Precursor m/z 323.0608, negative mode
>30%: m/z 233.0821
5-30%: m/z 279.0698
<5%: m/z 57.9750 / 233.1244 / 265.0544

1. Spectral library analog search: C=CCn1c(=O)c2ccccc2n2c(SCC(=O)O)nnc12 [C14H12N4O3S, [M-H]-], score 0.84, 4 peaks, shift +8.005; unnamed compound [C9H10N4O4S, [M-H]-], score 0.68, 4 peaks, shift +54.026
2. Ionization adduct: [M-H]-
3. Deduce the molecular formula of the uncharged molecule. C16H12N4O2S
4. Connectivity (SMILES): O=C(O)CSc1nnc2n(-c3ccccc3)c3ccccc3n12
5. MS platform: Orbitrap ID-X
6. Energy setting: NCE 20
